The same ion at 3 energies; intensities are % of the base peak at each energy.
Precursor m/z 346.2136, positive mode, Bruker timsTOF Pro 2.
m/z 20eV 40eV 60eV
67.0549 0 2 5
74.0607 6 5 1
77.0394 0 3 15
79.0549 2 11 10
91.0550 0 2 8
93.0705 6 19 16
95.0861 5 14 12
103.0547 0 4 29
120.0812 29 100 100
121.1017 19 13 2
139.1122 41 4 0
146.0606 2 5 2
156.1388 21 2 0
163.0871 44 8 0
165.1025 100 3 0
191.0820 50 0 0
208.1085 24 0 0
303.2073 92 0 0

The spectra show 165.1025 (C9H13N2O+) as the strongest signal at low energy, with 120.0812 (C8H10N+) taking its place at high energy.
Q: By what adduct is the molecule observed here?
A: [M+H]+
Q: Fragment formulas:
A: 303.2073 C18H27N2O2+, 208.1085 C10H14N3O2+, 191.0820 C10H11N2O2+, 165.1025 C9H13N2O+, 163.0871 C9H11N2O+, 156.1388 C9H18NO+, 139.1122 C9H15O+, 121.1017 C9H13+
Q: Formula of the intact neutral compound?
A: C19H27N3O3
Q: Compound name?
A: 2-(carbamoylamino)-N-{6-oxaspiro[4.5]decan-9-yl}-3-phenylpropanamide
Q: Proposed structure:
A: c1(CC(NC(N)=O)C(=O)NC2CCOC3(CCCC3)C2)ccccc1
